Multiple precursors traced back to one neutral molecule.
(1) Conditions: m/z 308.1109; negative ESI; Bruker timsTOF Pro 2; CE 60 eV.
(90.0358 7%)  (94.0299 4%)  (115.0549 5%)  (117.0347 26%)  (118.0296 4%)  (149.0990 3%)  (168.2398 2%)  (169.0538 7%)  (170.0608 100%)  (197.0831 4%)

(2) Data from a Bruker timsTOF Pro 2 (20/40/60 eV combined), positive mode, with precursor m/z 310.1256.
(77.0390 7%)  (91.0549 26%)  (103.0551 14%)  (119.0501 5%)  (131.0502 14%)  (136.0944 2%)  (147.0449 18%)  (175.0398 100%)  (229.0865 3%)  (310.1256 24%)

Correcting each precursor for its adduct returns 309.1182 from 308.1109 as [M-H]-; 309.1183 from 310.1256 as [M+H]+.
Neutral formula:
C16H17F2NO3
Major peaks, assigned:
from the [M+H]+ precursor, 229.0865 C14H13O3+, 175.0398 C10H7O3+, 77.0390 C6H5+
Output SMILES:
c12ccccc1c(CN(CC(F)F)C1CCC1)c(C(=O)O)o2
What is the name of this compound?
3-{[cyclobutyl(2,2-difluoroethyl)amino]methyl}-1-benzofuran-2-carboxylic acid
